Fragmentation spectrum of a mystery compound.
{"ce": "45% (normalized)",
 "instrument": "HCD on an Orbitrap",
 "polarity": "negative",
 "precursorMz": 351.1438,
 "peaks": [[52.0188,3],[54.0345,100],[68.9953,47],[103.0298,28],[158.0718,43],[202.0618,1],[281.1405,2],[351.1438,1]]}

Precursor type [M-H]-; M(neutral) = 351.1438 + 1.0073 = 352.1511 Da.
formula_candidates=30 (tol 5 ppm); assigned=C17H19F3N4O; error=-0.1 ppm; rdbe=9
Main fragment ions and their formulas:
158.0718 C9H8N3-, loss of C8H10F3NO
68.9953 CF3-, loss of C16H18N4O
Substructure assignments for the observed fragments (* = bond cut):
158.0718 *c1cc(-c2cccnc2)nn1C
68.9953 *C(F)(F)F
Output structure Cn1nc(-c2cccnc2)cc1C(=O)NC1(C(F)(F)F)CCCCC1, formula C17H19F3N4O.
